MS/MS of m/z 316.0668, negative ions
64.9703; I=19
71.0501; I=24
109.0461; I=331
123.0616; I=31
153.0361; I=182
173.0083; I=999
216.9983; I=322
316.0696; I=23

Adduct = [M-H]-
Neutral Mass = 317.0733
Formula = C13H16FNO5S
Precursor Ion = C13H15FNO5S-
Groups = carboxylic acid; alcohol; sulfonamide; benzene ring; aryl fluoride
Smiles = C1(O)(CC)CN(S(=O)(=O)c2cc(C(=O)O)cc(F)c2C)C1
Instrument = Orbitrap ID-X
Collision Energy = NCE 30
